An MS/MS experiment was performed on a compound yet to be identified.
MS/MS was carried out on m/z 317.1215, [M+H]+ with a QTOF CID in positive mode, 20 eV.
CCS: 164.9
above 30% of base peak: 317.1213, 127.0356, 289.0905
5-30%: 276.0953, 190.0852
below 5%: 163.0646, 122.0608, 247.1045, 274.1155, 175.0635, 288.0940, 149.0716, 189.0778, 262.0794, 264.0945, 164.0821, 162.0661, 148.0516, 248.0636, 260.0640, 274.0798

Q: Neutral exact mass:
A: 316.1136
Q: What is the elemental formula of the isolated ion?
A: C16H15F2N4O+
Q: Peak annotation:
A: 289.0905 C14H11F2N4O+, 190.0852 C9H10N4O+, 127.0356 C7H5F2+
Q: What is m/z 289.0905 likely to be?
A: C14H11F2N4O+
Q: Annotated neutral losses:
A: C2H4 (ethylene) to 289.0905
Q: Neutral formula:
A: C16H14F2N4O
Q: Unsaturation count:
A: 11
Q: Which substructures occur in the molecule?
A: aniline nitrogen; benzene ring; pyrimidine; aryl fluoride
Q: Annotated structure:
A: Cc1noc2ncnc(N(Cc3c(F)cccc3F)C3CC3)c12
